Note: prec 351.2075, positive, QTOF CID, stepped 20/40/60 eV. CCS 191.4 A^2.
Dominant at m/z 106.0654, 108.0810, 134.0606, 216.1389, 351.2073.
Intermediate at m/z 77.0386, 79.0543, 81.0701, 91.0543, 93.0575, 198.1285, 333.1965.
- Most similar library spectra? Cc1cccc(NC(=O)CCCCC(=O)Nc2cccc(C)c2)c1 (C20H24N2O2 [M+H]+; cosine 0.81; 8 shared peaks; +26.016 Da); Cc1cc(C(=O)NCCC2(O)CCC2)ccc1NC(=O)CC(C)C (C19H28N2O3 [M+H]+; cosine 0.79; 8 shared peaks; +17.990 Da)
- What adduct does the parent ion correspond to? [M+H]+
- Anyone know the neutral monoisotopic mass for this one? 350.1994
- Elemental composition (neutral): C22H26N2O2
- Molecular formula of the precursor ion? C22H27N2O2+
- Which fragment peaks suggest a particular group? 77.0386 = phenyl
- Can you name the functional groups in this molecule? amide, benzene ring
- Report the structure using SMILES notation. c1cccc(N(C)C(=O)C2CCC(C(=O)N(C)c3ccccc3)CC2)c1
